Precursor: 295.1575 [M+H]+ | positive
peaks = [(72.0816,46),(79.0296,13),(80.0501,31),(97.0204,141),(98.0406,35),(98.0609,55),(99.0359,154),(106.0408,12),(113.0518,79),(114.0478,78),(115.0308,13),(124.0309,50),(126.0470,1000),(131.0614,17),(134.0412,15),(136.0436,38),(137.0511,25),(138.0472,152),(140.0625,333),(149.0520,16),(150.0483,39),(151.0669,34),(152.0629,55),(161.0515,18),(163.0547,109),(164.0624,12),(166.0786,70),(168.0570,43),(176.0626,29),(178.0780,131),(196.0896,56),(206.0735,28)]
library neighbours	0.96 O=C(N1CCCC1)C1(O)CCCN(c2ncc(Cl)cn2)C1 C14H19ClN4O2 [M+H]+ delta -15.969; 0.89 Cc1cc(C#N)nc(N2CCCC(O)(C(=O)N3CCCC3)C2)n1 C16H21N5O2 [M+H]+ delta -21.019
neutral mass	294.1492
formula	C14H19FN4O2
precursor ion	C14H20FN4O2+
fragments	140.0625 C6H7FN3+, 138.0472 C6H5FN3+, 126.0470 C5H5FN3+, 99.0359 C4H4FN2+, 97.0204 C4H2FN2+
smiles	O=C(N1CCCC1)C1(O)CCCN(c2ncc(F)cn2)C1
instrument	Bruker timsTOF Pro 2
collision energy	60 eV
ccs	162.9
